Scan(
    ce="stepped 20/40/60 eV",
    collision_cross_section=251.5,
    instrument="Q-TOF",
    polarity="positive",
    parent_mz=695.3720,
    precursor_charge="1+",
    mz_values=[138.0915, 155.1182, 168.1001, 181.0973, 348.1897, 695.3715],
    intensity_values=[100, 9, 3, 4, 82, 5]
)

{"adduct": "[2M+H]+", "formula": "C16H24F3N3O2", "precursor_ion": "C32H49F6N6O4+", "fragments": "348.1897 C16H25F3N3O2+, 155.1182 C8H15N2O+, 138.0915 C8H12NO+", "smiles": "O=C1CC2(NC(=O)NC(C3CCCC3)C(F)(F)F)CCCCC2N1"}
